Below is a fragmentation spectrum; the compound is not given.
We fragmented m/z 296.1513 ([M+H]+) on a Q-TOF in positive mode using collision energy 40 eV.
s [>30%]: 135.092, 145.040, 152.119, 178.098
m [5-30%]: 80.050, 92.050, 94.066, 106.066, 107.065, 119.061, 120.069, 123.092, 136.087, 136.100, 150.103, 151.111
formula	C16H17N5O
smiles	CN(C)c1cc(CNC(=O)c2n[nH]c3ccccc23)ccn1
